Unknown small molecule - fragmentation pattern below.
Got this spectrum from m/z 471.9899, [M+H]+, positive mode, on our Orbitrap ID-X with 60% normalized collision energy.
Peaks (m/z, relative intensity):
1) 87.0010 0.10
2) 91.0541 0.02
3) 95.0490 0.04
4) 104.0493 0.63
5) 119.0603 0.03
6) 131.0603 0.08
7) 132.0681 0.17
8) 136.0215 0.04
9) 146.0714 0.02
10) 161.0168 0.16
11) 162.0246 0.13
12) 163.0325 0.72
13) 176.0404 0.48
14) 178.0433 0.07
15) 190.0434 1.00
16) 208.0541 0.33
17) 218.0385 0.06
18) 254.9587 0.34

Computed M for [M+H]+: 471.9899 - 1.0073 = 470.9826
Elemental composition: C19H14BrN5OS2, +0.7 ppm, RDBE 15.
Explained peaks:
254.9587 C9H8BrN2S+, loss of C10H7N3OS
190.0434 C9H8N3S+, loss of C10H7BrN2OS
178.0433 C8H8N3S+, loss of C11H7BrN2OS
176.0404 C9H8N2S+, loss of C10H7BrN3OS
161.0168 C8H5N2S+, loss of C11H10BrN3OS
In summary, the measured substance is O=C(CSc1ncn(-c2ccccc2)n1)Nc1nc(-c2ccc(Br)cc2)cs1, of composition C19H14BrN5OS2.
